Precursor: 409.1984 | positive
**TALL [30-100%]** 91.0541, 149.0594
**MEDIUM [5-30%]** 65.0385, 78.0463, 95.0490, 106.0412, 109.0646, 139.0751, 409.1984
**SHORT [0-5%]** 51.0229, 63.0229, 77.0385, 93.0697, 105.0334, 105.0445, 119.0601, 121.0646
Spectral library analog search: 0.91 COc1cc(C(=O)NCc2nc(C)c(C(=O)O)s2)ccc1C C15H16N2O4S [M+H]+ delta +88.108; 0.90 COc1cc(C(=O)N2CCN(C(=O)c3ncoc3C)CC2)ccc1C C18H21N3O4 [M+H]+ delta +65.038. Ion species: [M+H]+. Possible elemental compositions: C21H24N6O3 (+0.3 ppm), C11H30FN6O7P (+3.3 ppm), C17H32N2O7S (-4.7 ppm); 54 CHNOPSFCl formulas within 5 ppm. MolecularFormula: C21H24N6O3. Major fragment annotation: 149.0594 C9H9O2+, 91.0541 C7H7+, 78.0463 C6H6+. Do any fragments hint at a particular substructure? 105.0334 = benzoyl, 77.0385 = phenyl. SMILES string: COc1cc(C(=O)N2CCN(C(=O)c3nc4nc(C)cc(C)n4n3)CC2)ccc1C. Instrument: Orbitrap ID-X, MSn scans merged into one pseudo-MS2. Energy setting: NCE 20/30/40/60 merged.
